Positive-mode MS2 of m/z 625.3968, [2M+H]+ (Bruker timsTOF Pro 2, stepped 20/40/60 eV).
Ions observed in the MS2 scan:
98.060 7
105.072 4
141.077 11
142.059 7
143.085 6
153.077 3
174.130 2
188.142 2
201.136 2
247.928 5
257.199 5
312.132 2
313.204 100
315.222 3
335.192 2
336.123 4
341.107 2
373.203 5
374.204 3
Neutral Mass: 312.1950
Precursor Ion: C36H49N8O2+
Fragments: 313.204 C18H25N4O+; 143.085 C11H11+; 141.077 C5H9N4O+
Formula: C18H24N4O
Rdbe: 9
Groups: amide, benzene ring, piperidine
Smiles: Cc1c(C(=O)N2CCC(C)(C)C(c3ccccc3)C2)nnn1C
